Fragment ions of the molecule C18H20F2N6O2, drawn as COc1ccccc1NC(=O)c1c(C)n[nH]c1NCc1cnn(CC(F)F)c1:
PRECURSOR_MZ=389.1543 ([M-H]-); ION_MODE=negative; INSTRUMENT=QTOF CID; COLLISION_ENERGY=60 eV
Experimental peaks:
(213.079,1000) <C11H9N4O->
(107.038,825)
(134.029,806)
(116.025,597) <C6H2N3->
(185.047,495) <C9H5N4O->
(122.036,291) <C5H4N3O->
(171.031,278)
(96.057,252)
(108.057,252) <C5H6N3->
(200.058,230) <C9H6N5O->
(141.020,187)
(144.020,161)
(157.052,156) <C8H5N4->
(241.073,144) <C12H9N4O2->
(124.052,142) <C5H6N3O->
(186.068,139)
(95.049,132) <C6H7O->
(106.041,129) <C5H4N3->
(143.036,127)
(185.070,123) <C11H9N2O->
